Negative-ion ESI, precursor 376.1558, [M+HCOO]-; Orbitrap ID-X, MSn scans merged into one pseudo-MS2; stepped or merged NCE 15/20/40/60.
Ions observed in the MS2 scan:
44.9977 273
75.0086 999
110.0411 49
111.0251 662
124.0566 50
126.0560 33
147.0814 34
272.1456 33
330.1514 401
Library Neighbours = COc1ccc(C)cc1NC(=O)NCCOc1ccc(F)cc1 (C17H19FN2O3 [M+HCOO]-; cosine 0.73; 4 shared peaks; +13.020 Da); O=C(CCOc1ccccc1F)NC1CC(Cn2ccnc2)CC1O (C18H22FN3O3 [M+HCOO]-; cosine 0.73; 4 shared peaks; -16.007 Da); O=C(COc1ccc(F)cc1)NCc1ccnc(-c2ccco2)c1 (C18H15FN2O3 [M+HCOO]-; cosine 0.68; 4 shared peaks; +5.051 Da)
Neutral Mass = 331.1584
Formula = C19H22FNO3
Smiles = CC(O)(CCc1ccccc1)CNC(=O)COc1ccc(F)cc1
